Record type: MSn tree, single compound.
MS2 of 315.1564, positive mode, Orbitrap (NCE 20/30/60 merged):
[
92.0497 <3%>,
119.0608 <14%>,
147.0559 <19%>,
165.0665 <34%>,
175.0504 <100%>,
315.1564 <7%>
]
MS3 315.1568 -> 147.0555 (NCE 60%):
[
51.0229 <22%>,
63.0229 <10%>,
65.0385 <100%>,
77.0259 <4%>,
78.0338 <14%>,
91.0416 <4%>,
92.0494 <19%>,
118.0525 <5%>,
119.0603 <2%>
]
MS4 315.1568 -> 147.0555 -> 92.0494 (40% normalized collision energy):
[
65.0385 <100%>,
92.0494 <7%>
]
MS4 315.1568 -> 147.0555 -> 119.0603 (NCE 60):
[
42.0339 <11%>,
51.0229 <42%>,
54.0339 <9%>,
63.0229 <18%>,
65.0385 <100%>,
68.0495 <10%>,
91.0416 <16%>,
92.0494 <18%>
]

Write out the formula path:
C15H19N6O2+ -(C7H12N4O)-> C8H7N2O+ -(C2HNO)-> C6H6N+
C15H19N6O2+ -(C7H12N4O)-> C8H7N2O+ -(CO)-> C7H7N2+
What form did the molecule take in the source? [M+H]+. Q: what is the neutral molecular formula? C15H18N6O2. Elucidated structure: CC(C)c1n[nH]c(CNC(=O)c2ccc3[nH]c(=O)n(C)c3c2)n1.
